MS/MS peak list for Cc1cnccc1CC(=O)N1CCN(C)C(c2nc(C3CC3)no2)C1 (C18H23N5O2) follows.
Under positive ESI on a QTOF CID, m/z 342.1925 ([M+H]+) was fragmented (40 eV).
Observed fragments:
97.077	4	C5H9N2+
98.084	4	C5H10N2+
99.092	13	C5H11N2+
106.066	6	C7H8N+
134.061	100	C8H8NO+
232.146	7	C13H18N3O+
